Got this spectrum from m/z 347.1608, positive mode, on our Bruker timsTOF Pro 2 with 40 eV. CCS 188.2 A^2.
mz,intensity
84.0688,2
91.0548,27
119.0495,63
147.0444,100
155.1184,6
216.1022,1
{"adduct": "[M+H]+", "neutral_mass": "346.1529", "formula": "C18H22N2O5", "precursor_ion": "C18H23N2O5+", "fragments": "155.1184 C8H15N2O+; 147.0444 C9H7O2+; 119.0495 C8H7O+; 91.0548 C7H7+", "smiles": "O=C(c1ccc2c(c1)COC2)N1CCN(C2(C(=O)O)CCOC2)CC1"}
